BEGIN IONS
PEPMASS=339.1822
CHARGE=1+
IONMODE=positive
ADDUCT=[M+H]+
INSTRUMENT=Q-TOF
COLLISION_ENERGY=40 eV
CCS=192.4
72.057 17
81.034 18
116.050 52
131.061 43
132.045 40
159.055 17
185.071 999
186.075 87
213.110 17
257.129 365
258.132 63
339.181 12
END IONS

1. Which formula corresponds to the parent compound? C19H22N4O2
2. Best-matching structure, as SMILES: CCOC1CC(c2nc(-c3cccc(Cn4ccnc4C)c3)no2)C1
